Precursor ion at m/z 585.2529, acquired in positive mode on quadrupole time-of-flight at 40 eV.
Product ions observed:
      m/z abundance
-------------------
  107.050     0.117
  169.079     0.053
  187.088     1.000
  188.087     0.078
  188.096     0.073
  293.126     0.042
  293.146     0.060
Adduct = [2M+H]+
Neutral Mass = 292.1212
Precursor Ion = C36H33N4O4+
Fragments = 187.088 C11H11N2O+, 169.079 C11H9N2+, 107.050 C7H7O+
Diagnostic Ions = 107.050 = hydroxybenzyl
Formula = C18H16N2O2
Rdbe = 12
Groups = amide; phenol; benzene ring; pyridine
Smiles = CN(Cc1ccc(O)cc1)C(=O)c1nccc2ccccc12
